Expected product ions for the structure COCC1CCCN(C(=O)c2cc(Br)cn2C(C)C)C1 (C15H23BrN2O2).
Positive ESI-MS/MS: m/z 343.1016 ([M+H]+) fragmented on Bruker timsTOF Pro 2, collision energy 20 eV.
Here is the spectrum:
30-100%: 156.103, 213.987, 343.102
5-30%: 102.056
